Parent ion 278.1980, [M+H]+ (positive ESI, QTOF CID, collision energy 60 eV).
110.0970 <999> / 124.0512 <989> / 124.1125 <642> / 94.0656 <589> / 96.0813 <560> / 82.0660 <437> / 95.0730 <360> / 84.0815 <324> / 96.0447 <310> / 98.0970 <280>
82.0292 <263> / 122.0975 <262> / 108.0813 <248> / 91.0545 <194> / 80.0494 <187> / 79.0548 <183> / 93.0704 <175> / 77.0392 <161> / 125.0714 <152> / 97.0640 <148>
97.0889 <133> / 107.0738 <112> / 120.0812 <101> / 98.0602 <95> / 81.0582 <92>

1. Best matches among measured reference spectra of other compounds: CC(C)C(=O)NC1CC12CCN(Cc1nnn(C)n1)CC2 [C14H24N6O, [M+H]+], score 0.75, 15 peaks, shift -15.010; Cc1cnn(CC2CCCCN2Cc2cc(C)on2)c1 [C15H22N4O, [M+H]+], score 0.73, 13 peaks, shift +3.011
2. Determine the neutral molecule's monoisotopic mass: 277.1903
3. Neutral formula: C14H23N5O
4. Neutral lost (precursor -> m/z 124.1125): C6H10N4O
5. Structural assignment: CN1CCCC2CN(C(=O)Cc3cnnn3C)CCC21
6. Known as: 2-(1-methyl-1H-1,2,3-triazol-5-yl)-1-(1-methyl-decahydro-1,6-naphthyridin-6-yl)ethan-1-one
